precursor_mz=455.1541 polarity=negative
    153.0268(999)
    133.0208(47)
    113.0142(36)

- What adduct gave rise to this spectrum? [M-H]-
- Formulas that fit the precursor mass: C23H22F2N4O4 (+1.0 ppm), C19H27ClFN6O2P (+1.8 ppm), C21H27F3N4S2 (-3.4 ppm); 139 CHNOPSFCl formulas within 5 ppm
- Determine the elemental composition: C23H22F2N4O4
- Assigned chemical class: Benzenoids > Benzene and substituted derivatives > Anilides
- Predicted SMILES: O=C(O)CC1CCC(c2ccc(NC(=O)c3nnc(Nc4ccc(F)c(F)c4)o3)cc2)CC1
- Instrument: Orbitrap ID-X
- CE: NCE 60
